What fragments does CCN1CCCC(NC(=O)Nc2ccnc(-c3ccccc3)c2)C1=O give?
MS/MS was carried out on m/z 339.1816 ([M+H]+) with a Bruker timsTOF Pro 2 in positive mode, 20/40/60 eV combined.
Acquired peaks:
mz,intensity,formula
98.097,4,C6H12N+
119.024,7,C6H3N2O+
143.118,16,C7H15N2O+
197.071,100,C12H9N2O+
